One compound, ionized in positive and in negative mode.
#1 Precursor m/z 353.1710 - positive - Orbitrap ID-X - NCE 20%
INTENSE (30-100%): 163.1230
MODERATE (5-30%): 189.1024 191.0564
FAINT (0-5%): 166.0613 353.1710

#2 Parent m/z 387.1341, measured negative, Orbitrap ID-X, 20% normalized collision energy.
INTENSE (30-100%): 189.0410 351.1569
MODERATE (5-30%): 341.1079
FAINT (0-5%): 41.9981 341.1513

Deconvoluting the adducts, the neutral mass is 352.1637 from 353.1710 as [M+H]+; 352.1647 from 387.1341 as [M+Cl]-.
{"formula": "C18H20N6O2", "fragments": "from the [M+H]+ precursor, 191.0564 C8H7N4O2+; 189.1024 C11H13N2O+; 163.1230 C10H15N2+", "smiles": "O=C(NCc1nc(-c2ccco2)n[nH]1)N1CCC(c2ccccn2)CC1"}
